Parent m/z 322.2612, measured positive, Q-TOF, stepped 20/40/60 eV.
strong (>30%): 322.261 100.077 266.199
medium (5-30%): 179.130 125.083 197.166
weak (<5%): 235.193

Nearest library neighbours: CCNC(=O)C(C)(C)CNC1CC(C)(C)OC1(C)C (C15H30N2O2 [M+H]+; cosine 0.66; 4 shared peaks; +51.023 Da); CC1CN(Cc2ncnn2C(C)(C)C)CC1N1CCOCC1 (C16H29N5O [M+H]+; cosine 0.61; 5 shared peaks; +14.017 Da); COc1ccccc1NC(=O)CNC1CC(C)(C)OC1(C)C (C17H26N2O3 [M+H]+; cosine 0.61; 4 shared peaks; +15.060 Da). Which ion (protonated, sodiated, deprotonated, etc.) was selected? [M+H]+. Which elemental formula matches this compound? C17H31N5O. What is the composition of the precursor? C17H32N5O+. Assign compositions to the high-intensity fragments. 266.199 C13H24N5O+, 197.166 C11H21N2O+, 179.130 C9H15N4+, 125.083 C5H9N4+, 100.077 C5H10NO+. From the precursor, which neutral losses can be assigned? C4H8 (butene) to 266.199. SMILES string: O1CCN(CC2CCCN(Cc3ncnn3C(C)(C)C)C2)CC1. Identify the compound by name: 4-({1-[(1-tert-butyl-1H-1,2,4-triazol-5-yl)methyl]piperidin-3-yl}methyl)morpholine.
